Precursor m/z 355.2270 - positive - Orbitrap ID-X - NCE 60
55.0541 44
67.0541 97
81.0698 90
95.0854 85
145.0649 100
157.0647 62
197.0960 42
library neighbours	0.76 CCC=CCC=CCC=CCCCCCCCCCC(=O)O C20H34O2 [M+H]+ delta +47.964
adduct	[M+H-2H2O]+
neutral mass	390.2406
candidate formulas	C19H30F4N4 (+0.5 ppm), C23H34O5 (+0.6 ppm), C24H38S2 (-1.6 ppm), C11H29F3N10O2 (-4.7 ppm); 20 CHNOPSFCl formulas within 5 ppm
formula	C23H34O5
class	Benzene and substituted derivatives / Phenoxyacetic acid derivatives
groups	carboxylic acid, alcohol, benzene ring
name	Treprostinil
smiles	C(O)(CCCCC)CCC1C(O)CC2Cc3c(cccc3OCC(=O)O)CC21
